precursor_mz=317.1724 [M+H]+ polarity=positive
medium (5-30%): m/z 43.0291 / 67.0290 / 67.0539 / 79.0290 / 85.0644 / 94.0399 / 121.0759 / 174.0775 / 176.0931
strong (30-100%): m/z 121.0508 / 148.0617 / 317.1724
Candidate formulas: C15H20N6O2 (+1.1 ppm), C15H28N2OS2 (+2.6 ppm), C10H21ClN10 (+3.8 ppm); 14 CHNOPSFCl formulas within 5 ppm. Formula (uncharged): C15H20N6O2. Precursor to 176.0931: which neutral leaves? C7H11NO2. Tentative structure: CN(C(=O)C1CCCCO1)C1CN(c2ccc3nncn3n2)C1. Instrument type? Orbitrap ID-X, MSn scans merged into one pseudo-MS2. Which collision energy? merged NCE 20/40/45/60.
